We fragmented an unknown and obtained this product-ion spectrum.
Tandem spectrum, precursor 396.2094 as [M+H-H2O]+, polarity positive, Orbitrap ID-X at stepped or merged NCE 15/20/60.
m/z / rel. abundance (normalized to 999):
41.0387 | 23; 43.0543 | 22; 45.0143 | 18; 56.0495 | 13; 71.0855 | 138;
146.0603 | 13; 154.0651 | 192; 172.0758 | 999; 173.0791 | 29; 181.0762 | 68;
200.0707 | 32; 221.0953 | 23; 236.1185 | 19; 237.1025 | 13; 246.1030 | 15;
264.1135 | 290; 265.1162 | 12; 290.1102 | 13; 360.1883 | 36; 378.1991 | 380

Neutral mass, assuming [M+H-H2O]+: 396.2094 + 17.0033 = 413.2127 Da.
Allowing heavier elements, C21H28BN3O5 fits at +1.2 ppm (RDBE 10).
Breaking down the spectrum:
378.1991 C21H25BN3O3+, loss of water (H2O)
360.1883 C21H23BN3O2+, loss of two waters (H4O2)
264.1135 C16H14N3O+, loss of C5H13BO3
181.0762 C12H9N2+, loss of C9H18BNO4
154.0651 C11H8N+, loss of C10H19BN2O4
71.0855 C5H11+, loss of C16H16BN3O4
Product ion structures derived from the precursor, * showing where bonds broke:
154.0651 *c1cccc(-c2ccccc2)n1
71.0855 *C(*)CC(C)C
Matched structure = Delanzomib, C21H28BN3O5, CC(C)CC(NC(=O)C(NC(=O)c1cccc(-c2ccccc2)n1)C(C)O)B(O)O
